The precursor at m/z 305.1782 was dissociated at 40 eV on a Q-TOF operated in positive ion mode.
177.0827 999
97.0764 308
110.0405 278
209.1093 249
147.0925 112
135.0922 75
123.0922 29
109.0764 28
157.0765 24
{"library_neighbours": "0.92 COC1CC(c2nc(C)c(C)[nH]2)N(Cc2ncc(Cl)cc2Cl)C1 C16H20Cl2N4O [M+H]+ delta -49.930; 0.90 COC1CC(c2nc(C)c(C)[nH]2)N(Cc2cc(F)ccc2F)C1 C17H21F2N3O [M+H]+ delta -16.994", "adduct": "[M+H]+", "neutral_mass": "304.1699", "candidate_formulas": "C13H22F2N4O2 (-0.5 ppm), C16H21FN4O (+3.2 ppm), C11H24N6O2S (+9.1 ppm); 17 CHNOPSFCl formulas within 10 ppm", "formula": "C16H21FN4O", "precursor_ion": "C16H22FN4O+", "smiles": "COC1CC(c2nc(C)c(C)[nH]2)N(Cc2ccncc2F)C1"}
